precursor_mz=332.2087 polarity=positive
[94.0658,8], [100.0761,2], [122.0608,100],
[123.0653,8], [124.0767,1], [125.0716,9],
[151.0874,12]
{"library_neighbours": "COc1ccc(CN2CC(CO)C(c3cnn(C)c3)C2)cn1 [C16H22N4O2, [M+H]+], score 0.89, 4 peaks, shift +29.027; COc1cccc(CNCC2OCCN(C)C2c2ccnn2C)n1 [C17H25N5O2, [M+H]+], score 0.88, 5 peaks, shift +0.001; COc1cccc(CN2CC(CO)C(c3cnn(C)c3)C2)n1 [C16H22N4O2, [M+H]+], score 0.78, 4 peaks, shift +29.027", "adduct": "[M+H]+", "formula": "C17H25N5O2", "smiles": "COc1ccc(CNCC2OCCN(C)C2c2ccnn2C)cn1", "name": "[(6-methoxypyridin-3-yl)methyl]({[(2S,3S)-4-methyl-3-(1-methyl-1H-pyrazol-5-yl)morpholin-2-yl]methyl})amine", "instrument": "Bruker timsTOF Pro 2", "collision_energy": "40 eV", "ccs": "181.5"}
